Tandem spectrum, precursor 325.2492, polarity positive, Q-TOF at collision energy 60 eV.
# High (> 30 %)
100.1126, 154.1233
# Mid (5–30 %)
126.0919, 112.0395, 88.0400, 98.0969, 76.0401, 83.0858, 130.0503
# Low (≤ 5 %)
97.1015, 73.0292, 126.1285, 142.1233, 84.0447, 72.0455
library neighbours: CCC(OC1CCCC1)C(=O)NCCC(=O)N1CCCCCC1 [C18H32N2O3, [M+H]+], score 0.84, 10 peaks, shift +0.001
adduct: [M+H]+
neutral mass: 324.2413
formula: C18H32N2O3
fragments: 154.1233 C9H16NO+; 126.0919 C7H12NO+; 112.0395 C5H6NO2+; 100.1126 C6H14N+; 98.0969 C6H12N+; 88.0400 C3H6NO2+; 83.0858 C6H11+; 76.0401 C2H6NO2+
smiles: CC1CCCC(OCC(=O)NCCC(=O)N2CCCCCC2)C1
